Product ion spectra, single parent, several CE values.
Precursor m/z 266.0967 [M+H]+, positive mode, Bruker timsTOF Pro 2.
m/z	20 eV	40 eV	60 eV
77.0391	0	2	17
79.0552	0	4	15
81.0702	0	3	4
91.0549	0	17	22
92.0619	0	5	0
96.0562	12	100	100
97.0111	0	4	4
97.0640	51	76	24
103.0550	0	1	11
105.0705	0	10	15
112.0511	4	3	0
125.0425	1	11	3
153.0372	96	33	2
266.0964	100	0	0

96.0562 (C4H6N3+) becomes the base peak at high energy, while 266.0964 (C12H16N3O2S+) holds that role at low energy.
Q: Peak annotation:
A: 153.0372 C8H9OS+; 125.0425 C7H9S+; 105.0705 C8H9+; 103.0550 C8H7+; 96.0562 C4H6N3+; 91.0549 C7H7+; 77.0391 C6H5+
Q: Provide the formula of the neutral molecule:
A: C12H15N3O2S
Q: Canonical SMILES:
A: Cc1ccc(S(=O)(=O)Cc2ncnn2C)cc1C
